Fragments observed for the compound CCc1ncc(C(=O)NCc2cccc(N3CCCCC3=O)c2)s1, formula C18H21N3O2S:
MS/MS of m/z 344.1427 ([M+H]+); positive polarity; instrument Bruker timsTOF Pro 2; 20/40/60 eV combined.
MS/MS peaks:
LARGE at m/z 188.108.
MEDIUM at m/z 344.143 160.113 133.090 112.022.
SMALL at m/z 132.082 140.017 118.066 187.100 117.061.
